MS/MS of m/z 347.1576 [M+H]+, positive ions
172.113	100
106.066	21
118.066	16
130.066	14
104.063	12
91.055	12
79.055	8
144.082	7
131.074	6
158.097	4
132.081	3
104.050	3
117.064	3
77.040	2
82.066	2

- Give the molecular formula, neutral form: C19H20F2N2O2
- Total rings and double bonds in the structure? 10
- Structural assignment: NC(C(=O)N1CCC(Oc2ccc(F)cc2F)CC1)c1ccccc1
- Instrument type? Bruker timsTOF Pro 2
- CE: 60 eV
- Collision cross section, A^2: 181.6
